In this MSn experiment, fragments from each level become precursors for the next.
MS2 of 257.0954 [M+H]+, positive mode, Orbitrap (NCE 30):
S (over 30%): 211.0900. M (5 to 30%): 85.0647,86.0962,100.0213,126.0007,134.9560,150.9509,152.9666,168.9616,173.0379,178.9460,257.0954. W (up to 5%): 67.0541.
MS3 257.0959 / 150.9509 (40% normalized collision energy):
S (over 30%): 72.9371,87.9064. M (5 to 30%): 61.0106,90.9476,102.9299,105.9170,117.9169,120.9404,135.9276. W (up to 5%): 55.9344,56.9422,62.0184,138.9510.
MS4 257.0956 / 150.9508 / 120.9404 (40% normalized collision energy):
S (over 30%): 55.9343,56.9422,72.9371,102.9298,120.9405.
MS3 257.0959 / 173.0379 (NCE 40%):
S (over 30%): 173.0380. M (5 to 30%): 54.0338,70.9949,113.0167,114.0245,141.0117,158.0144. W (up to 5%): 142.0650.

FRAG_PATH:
C11H17N2O3S+, minus C5H8O gives C6H9N2O2S+
Formula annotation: C11H16N2O3S. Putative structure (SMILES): Cc1ncsc1C(=O)NC(C(=O)O)C(C)(C)C.
